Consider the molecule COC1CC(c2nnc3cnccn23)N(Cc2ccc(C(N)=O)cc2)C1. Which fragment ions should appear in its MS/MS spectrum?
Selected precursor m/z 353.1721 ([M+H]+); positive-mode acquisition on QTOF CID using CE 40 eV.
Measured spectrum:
106.066 27
134.061 100
201.104 22
233.129 50
